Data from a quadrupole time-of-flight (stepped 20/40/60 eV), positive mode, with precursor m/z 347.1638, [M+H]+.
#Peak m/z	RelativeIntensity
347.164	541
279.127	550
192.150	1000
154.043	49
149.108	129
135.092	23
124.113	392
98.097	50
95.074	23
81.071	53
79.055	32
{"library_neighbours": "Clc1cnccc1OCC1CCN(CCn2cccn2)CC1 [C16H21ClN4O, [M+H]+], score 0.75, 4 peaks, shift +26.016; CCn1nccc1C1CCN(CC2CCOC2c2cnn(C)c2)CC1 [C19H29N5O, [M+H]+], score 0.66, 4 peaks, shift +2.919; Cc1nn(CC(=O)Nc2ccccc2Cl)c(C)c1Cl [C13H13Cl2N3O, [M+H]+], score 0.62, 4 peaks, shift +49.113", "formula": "C18H23ClN4O", "fragments": "279.127 C15H20ClN2O+; 192.150 C11H18N3+; 124.113 C8H14N+", "rdbe": "9", "smiles": "CC(C(=O)Nc1ccccc1Cl)N1CCC(Cn2cccn2)CC1"}
